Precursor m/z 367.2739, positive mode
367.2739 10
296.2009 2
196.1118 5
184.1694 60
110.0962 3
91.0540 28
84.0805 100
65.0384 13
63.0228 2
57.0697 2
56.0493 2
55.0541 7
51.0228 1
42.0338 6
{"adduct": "[M+H]+", "neutral_mass": "366.2671", "candidate_formulas": "C16H38N4O3S (+0.4 ppm), C24H34N2O (-1.3 ppm), C16H36ClFN6 (-2.1 ppm), C19H34F4N2 (+2.2 ppm), C17H31FN8 (+2.9 ppm); 8 CHNOPSFCl formulas within 5 ppm", "formula": "C24H34N2O", "class": "Phenylmethylamines", "smiles": "CC(C)COCC(CN(Cc1ccccc1)c1ccccc1)N1CCCC1", "name": "bepridil", "instrument": "Orbitrap ID-X, MSn scans merged into one pseudo-MS2", "collision_energy": "merged NCE 20/30/40/60"}
